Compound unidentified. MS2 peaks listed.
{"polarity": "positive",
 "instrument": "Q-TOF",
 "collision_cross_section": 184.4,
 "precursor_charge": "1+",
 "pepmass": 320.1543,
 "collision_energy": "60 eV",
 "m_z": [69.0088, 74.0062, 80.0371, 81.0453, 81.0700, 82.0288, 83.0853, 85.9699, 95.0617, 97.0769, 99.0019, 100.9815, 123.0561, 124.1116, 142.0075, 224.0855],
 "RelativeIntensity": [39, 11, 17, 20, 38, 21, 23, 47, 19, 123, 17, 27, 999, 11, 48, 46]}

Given [M+H]+, one obtains M = 320.1543 - 1.0073 = 319.1470 Da.
Entry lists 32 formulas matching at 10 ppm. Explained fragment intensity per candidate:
C15H21N5OS +1.1 ppm, 100%
C12H22FN5O2S -2.5 ppm, 100%
C13H23FN3O3P +2.9 ppm, 99%
C13H26N3O2PS -4.1 ppm, 100%
Candidate C15H21N5OS preferred (+1.1 ppm, RDBE 8); candidates such as C12H22FN5O2S achieve the same coverage only with more heteroatom kinds.
Fragment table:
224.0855 C10H14N3OS+, loss of C5H8N2
142.0075 C4H4N3OS+, loss of C11H18N2
123.0561 C6H7N2O+, loss of C9H15N3S
97.0769 C5H9N2+, loss of C10H13N3OS
81.0700 C6H9+, loss of C9H13N5OS
So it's Cc1cc(C(=O)Nc2nnc(CC3CCCCC3)s2)n(C)n1, which fits C15H21N5OS.
Positional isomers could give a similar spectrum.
